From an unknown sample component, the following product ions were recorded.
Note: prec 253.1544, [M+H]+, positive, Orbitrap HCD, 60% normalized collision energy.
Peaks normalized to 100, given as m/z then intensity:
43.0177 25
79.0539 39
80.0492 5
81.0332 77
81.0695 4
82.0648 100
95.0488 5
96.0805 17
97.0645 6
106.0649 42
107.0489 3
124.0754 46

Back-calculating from [M+H]+, 253.1544 - 1.0073 yields a neutral mass of 252.1471 Da.
5 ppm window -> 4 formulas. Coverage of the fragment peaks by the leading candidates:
C11H22F2N2S -0.2 ppm, 33%
C13H20N2O3 -1.1 ppm, 100%
C8H21ClN6O +2.3 ppm, 7%
C7H21N6O2P +3.0 ppm, 41%
best_formula=C13H20N2O3 ppm_error=-1.1 rdbe=5
Sub-formulas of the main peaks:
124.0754 C7H10NO+, loss of C6H11NO2
106.0649 C7H8N+, loss of C6H13NO3
97.0645 C6H9O+, loss of C7H12N2O2
96.0805 C6H10N+, loss of C7H11NO3
95.0488 C6H7O+, loss of C7H14N2O2
82.0648 C5H8N+, loss of C8H13NO3
81.0332 C5H5O+, loss of C8H16N2O2
79.0539 C6H7+, loss of C7H14N2O3
43.0177 C2H3O+, loss of C11H18N2O2
Portions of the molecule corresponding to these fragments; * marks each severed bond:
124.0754 *NCC(*)c1ccc(C)o1
97.0645 *C(*)c1ccc(C)o1
95.0488 *C(*)c1ccc(C)o1
81.0332 *c1ccc(C)o1
The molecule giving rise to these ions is CC(=O)NCC(c1ccc(C)o1)N1CCOCC1 (C13H20N2O3).
FYI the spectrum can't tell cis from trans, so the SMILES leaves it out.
